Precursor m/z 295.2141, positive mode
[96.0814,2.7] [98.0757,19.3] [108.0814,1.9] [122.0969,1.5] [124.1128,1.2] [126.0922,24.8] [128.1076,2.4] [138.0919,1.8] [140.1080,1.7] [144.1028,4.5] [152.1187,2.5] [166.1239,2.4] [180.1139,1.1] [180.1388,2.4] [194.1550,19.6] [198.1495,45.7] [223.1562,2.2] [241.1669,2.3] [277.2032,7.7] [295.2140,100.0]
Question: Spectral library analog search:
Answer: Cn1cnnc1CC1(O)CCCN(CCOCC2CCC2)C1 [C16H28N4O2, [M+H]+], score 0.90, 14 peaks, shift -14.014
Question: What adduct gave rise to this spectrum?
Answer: [M+H]+
Question: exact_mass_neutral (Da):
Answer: 294.2056
Question: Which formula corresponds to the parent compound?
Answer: C15H26N4O2
Question: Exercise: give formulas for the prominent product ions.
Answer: 198.1495 C11H20NO2+, 194.1550 C12H20NO+, 126.0922 C7H12NO+
Question: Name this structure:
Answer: 1-(2-cyclobutoxyethyl)-3-[(4-methyl-4H-1,2,4-triazol-3-yl)methyl]piperidin-3-ol
Question: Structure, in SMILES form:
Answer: Cn1cnnc1CC1(O)CCCN(CCOC2CCC2)C1
Question: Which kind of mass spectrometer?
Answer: Bruker timsTOF Pro 2
Question: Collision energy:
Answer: stepped 20/40/60 eV
